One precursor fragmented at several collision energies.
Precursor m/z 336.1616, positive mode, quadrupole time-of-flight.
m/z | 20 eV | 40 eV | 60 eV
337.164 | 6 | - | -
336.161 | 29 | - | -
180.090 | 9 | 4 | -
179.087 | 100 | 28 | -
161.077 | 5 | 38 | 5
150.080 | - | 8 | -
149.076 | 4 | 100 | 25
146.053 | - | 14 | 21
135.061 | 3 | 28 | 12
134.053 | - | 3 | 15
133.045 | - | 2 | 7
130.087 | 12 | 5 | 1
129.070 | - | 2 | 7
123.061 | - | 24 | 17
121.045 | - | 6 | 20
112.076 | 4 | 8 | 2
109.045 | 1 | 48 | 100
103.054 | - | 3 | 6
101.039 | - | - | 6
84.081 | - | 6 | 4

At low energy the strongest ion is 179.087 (C11H12FO+), but at high energy 109.045 (C7H6F+) outgrows it.
adduct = [M+H]+
fragments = 179.087 C11H12FO+, 161.077 C11H10F+, 149.076 C10H10F+, 146.053 C10H7F+, 135.061 C9H8F+, 134.053 C9H7F+, 130.087 C6H12NO2+, 123.061 C8H8F+
formula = C18H22FNO4
smiles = O=C(O)C1CCCN(C(=O)C2(c3cccc(F)c3)CCOCC2)C1
name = 1-[4-(3-fluorophenyl)oxane-4-carbonyl]piperidine-3-carboxylic acid
